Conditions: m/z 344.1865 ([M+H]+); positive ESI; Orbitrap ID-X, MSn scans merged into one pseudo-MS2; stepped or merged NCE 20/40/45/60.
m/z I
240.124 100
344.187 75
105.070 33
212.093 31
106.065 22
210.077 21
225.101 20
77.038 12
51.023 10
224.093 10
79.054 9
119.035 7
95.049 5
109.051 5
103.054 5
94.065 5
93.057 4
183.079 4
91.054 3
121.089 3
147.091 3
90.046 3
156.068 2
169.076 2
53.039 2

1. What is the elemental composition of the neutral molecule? C21H21N5
2. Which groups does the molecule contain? aniline nitrogen; benzene ring; pyrazole; pyrimidine
3. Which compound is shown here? N-(4-ethylphenyl)-1-(4-methylbenzyl)-1H-pyrazolo[3,4-d]pyrimidin-4-amine
4. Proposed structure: c1cc(CC)ccc1Nc1ncnc2c1cnn2Cc1ccc(C)cc1
